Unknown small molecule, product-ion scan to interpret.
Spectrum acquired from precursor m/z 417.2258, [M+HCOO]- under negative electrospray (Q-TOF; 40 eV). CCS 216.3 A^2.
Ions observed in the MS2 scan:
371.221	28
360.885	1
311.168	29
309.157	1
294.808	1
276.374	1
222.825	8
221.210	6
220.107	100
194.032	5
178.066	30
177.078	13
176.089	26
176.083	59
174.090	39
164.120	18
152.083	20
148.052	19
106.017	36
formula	C19H28N6O2
name	rac-1-{[2-(dimethylamino)pyridin-3-yl]methyl}-3-[(2R,3S)-2-[1-(propan-2-yl)-1H-pyrazol-4-yl]oxolan-3-yl]urea
smiles	C(NC(=O)NC1CCOC1c1cnn(C(C)C)c1)c1cccnc1N(C)C
